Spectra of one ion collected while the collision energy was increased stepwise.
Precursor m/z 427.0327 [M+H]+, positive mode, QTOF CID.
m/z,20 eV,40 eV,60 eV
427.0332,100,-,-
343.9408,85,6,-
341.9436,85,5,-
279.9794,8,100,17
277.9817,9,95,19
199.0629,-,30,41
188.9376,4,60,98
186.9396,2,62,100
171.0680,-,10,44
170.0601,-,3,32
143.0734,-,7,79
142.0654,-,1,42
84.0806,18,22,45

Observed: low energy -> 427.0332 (C17H20BrN2O4S+) base peak; high energy -> 186.9396 (C6H4BrO2+) base peak.
Deduce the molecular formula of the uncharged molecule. C17H19BrN2O4S. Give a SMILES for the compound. Cc1cc(Br)oc1C(=O)Nc1ccc(S(=O)(=O)N2CCCCC2)cc1.
